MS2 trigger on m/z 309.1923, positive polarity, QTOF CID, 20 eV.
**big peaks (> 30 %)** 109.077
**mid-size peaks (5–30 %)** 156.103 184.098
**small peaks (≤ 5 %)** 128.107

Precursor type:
[M+H]+
Neutral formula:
C15H24N4O3
Annotated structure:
COC1CCCCN(CC(=O)NCc2cnn(C)c2C)C1=O
